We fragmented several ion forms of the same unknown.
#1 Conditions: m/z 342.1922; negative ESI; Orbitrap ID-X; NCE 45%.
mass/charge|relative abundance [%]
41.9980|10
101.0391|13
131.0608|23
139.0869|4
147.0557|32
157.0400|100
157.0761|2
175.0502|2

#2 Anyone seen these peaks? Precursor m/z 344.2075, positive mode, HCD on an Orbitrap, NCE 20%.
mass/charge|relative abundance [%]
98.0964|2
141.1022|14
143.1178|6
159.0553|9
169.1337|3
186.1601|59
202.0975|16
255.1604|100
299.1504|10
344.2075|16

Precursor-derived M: 343.1995 from 342.1922 as [M-H]-, 343.2002 from 344.2075 as [M+H]+.
Molecular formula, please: C18H25N5O2. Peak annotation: from the [M-H]- precursor, 157.0400 C9H5N2O-, 147.0557 C8H7N2O-, 139.0869 C7H11N2O-, 131.0608 C8H7N2-, 41.9980 CNO-. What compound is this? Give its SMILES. CN(C)C(=O)N1CCN(C(=O)Cc2[nH]nc3ccccc23)C(C)(C)C1.
